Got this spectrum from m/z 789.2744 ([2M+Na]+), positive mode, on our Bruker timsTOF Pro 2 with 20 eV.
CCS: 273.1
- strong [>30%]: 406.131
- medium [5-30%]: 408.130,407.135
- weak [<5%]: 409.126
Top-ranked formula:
C19H21N5O2S
Q: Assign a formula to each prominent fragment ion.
406.131 C19H21N5NaO2S+
